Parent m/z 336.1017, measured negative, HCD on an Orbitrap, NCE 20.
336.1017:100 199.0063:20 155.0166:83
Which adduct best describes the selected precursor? [M-H]-. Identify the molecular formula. C15H19N3O4S. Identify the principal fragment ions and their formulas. 199.0063 C8H7O4S-, 155.0166 C7H7O2S-. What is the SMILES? Cc1ccc(S(=O)(=O)Nc2cc(C(C)(C)C)[nH]n2)cc1C(=O)O.
